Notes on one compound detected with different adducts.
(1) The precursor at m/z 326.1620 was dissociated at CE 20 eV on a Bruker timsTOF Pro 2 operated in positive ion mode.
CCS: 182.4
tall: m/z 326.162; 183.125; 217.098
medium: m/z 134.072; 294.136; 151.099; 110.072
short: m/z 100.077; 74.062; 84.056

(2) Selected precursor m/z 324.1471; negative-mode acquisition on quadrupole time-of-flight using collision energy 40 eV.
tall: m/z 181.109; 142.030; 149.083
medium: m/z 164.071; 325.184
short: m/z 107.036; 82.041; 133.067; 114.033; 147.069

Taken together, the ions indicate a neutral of 325.1547 from 326.1620 as [M+H]+; 325.1544 from 324.1471 as [M-H]-.
Molecular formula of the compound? C17H19N5O2
Can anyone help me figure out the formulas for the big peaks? from the [M-H]- precursor, 181.109 C8H13N4O-; 149.083 C7H9N4-; 142.030 C9H4NO-; 107.036 C4H3N4-; 82.041 C3H4N3-
Structural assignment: COC1CC(c2nc(C)n[nH]2)N(C(=O)Cc2ccc(C#N)cc2)C1
